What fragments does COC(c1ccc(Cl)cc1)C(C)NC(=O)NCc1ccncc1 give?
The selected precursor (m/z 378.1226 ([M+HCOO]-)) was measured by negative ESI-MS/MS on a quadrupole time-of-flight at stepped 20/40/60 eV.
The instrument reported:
Big peaks (> 30 %):
150.0664 [C7H8N3O-] 332.1173 [C17H19ClN3O2-]
Mid-size peaks (5–30 %):
133.0406 [C7H5N2O-] 166.0427 [C9H9ClN-] 300.0942
Small peaks (≤ 5 %):
176.0823 [C9H10N3O-]
CCS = 190.5
